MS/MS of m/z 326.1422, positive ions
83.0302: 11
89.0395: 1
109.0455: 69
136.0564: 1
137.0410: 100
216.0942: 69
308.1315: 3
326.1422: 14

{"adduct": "[M+H]+", "neutral_mass": "325.1339", "formula": "C17H16FN5O", "precursor_ion": "C17H17FN5O+", "fragments": "216.0942 C12H11FN3+, 137.0410 C8H6FO+, 109.0455 C7H6F+", "diagnostic_ions": "109.0455 = fluorobenzyl", "groups": "amide; benzene ring; pyrazole; aryl fluoride", "smiles": "Cc1cc(F)cc(C(=O)Nc2cc(C)nn2-c2ccc(C)nn2)c1", "instrument": "Bruker timsTOF Pro 2", "collision_energy": "20/40/60 eV combined", "ccs": "179.7"}
